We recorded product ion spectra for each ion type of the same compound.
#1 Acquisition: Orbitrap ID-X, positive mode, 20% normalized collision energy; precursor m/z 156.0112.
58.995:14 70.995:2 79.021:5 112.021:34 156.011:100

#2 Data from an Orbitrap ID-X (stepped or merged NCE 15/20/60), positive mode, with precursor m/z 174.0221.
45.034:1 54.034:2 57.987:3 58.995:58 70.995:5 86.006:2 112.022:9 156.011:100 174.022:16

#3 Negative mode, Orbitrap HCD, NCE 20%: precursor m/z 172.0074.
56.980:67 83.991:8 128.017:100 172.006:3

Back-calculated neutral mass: 173.0145 from 156.0112 as [M+H-H2O]+, 173.0148 from 174.0221 as [M+H]+, 173.0147 from 172.0074 as [M-H]-.
Question: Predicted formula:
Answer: C6H7NO3S
Question: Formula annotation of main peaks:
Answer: from the [M-H]- precursor, 128.017 C5H6NOS-, 83.991 C3H2NS-
Question: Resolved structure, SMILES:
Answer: CC(O)c1ncc(C(=O)O)s1
